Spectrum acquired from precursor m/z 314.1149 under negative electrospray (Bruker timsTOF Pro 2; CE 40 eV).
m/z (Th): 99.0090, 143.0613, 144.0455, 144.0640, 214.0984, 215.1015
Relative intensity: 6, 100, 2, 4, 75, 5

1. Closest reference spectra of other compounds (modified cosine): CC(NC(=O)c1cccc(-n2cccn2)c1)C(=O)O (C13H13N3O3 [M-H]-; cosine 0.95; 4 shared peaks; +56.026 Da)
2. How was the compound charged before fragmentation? [M-H]-
3. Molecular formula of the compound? C16H17N3O4
4. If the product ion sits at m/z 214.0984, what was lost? C4H4O3
5. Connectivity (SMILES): CCNC(=O)c1cc(NC(=O)CCC(=O)O)nc2ccccc12
